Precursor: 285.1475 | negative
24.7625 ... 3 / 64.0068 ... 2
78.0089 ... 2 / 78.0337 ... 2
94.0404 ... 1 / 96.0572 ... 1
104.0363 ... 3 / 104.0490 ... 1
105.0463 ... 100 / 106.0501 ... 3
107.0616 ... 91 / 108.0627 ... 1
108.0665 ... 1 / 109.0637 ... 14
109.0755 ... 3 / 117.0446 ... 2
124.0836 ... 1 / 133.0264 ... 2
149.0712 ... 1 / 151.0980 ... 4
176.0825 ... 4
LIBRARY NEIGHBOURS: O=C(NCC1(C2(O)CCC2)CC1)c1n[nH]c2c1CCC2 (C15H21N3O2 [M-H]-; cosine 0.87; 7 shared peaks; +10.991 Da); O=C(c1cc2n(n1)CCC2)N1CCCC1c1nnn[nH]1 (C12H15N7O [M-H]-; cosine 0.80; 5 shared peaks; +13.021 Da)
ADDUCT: [M-H]-
CANDIDATE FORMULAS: C14H18N6O (+2.0 ppm), C13H22F4O2 (-2.9 ppm), C16H24F2S (-6.6 ppm), C9H24FN4O3P (-7.8 ppm), C8H23ClN6O3 (+9.6 ppm); 20 CHNOPSFCl formulas within 10 ppm
FORMULA: C14H18N6O
FRAGMENTS: 176.0825 C9H10N3O-; 151.0980 C7H11N4-; 107.0616 C6H7N2-; 105.0463 C6H5N2-; 104.0363 C6H4N2-
GROUPS: amide; pyrazole
SMILES: CCc1nnc2n1CCN(C(=O)c1n[nH]c3c1CCC3)C2
NAME: 7-{1H,4H,5H,6H-cyclopenta[c]pyrazole-3-carbonyl}-3-ethyl-5H,6H,7H,8H-[1,2,4]triazolo[4,3-a]pyrazine
INSTRUMENT: Bruker timsTOF Pro 2
COLLISION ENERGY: 60 eV
CCS: 174.8
